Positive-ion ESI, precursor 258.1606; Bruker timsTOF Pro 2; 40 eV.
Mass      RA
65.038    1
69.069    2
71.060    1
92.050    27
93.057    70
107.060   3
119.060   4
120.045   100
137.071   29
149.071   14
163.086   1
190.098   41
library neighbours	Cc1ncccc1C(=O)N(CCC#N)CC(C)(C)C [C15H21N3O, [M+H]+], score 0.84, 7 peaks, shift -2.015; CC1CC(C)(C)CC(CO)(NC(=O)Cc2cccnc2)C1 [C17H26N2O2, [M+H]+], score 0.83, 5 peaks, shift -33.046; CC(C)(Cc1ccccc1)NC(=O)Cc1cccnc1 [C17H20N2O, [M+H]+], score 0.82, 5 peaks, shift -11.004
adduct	[M+H]+
candidate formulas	C7H21ClFN7 (+0.9 ppm), C15H19N3O (+2.0 ppm), C12H20FN3O2 (-2.5 ppm), C9H21F2N3O3 (-6.9 ppm), C8H16FN9 (+8.0 ppm); 8 CHNOPSFCl formulas within 10 ppm
formula	C15H19N3O
groups	amide; nitrile; pyridine
smiles	CC(C1CC1)N(CCC#N)C(=O)Cc1cccnc1
